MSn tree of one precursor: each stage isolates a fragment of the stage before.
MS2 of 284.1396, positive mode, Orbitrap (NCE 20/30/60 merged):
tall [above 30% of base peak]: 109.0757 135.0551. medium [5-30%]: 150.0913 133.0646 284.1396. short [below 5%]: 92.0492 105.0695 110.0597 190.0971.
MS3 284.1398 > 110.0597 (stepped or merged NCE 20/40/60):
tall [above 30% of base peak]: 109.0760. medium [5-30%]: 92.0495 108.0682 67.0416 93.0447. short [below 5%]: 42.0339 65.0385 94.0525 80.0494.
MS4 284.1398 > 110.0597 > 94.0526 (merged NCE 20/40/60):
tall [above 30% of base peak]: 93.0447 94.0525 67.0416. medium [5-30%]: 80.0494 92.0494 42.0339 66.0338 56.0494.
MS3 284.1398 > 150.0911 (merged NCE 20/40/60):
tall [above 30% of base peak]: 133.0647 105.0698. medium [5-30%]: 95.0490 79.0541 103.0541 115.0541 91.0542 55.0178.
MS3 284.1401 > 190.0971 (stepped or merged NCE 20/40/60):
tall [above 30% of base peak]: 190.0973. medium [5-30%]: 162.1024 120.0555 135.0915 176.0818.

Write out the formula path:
C16H18N3O2+ -(C7H6N2O)-> C9H12NO+
C16H18N3O2+ -(C6H6O)-> C10H12N3O+
Adduct: [M+H]+. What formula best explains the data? C16H17N3O2. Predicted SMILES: Cc1cnccc1NC(=O)NC1c2ccccc2CC1O.
